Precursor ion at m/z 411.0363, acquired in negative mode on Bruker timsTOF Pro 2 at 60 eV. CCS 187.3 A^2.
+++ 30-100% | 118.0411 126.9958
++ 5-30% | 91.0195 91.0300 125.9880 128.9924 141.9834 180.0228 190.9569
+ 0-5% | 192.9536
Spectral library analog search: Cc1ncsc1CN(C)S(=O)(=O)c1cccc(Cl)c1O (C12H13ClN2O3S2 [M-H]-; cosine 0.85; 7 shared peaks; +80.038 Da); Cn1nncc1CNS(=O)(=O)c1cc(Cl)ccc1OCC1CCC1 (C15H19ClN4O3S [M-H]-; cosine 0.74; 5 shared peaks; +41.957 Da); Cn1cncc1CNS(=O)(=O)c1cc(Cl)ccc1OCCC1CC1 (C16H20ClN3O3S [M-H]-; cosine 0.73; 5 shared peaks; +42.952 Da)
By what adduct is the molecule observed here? [M-H]-
Q: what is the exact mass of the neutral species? 412.0431
Formulas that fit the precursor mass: C15H15F3O8S (-1.0 ppm), C16H17ClN4O3S2 (+1.3 ppm), C18H18Cl2F4S (-1.6 ppm), C10H14Cl2N8O6 (+5.4 ppm); 288 CHNOPSFCl formulas within 10 ppm
Elemental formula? C16H17ClN4O3S2
Assigned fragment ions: 190.9569 C6H4ClO3S-, 126.9958 C6H4ClO-, 118.0411 C6H4N3-
Report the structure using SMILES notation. Clc1cccc(S(=O)(=O)NC(CCSC)c2nnc3ccccn23)c1O
